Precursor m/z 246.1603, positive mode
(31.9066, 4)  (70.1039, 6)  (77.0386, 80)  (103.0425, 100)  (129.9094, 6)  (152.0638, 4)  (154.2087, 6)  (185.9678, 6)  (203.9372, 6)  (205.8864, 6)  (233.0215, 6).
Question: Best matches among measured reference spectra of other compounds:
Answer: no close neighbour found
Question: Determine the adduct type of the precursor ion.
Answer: [M+H]+
Question: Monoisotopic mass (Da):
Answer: 245.1528
Question: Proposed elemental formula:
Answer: C14H19N3O
Question: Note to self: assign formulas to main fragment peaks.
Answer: 103.0425 C7H5N+; 77.0386 C6H5+
Question: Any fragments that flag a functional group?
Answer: 77.0386 = phenyl
Question: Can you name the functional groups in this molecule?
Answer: amide; aniline nitrogen; nitrile; benzene ring
Question: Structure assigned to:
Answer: 2-[(4-cyanophenyl)amino]-N-(2-methylbutan-2-yl)acetamide
Question: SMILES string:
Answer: CCC(C)(C)NC(=O)CNc1ccc(C#N)cc1
Question: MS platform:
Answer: Bruker timsTOF Pro 2
Question: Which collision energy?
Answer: 60 eV
